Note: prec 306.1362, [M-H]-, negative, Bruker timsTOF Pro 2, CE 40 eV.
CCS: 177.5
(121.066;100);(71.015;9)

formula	C16H21NO5
groups	carboxylic acid; amide; benzene ring; morpholine
smiles	Cc1cccc(OCCC(=O)N2CCOCC2C(=O)O)c1C
